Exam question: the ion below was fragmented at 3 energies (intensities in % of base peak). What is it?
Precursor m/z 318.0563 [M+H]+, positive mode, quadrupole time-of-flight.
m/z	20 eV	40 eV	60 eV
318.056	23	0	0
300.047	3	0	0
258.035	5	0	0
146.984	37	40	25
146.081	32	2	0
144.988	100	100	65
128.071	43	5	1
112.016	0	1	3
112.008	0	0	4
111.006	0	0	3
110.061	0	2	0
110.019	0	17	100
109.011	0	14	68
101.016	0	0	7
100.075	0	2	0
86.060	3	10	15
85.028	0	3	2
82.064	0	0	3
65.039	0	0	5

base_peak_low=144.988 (C6H6ClS+); base_peak_high=110.019 (C6H6S+)
1. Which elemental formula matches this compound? C13H16ClNO4S
2. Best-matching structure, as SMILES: C(=O)(C(C)c1ccc(Cl)s1)N1CCOC(CC(=O)O)C1
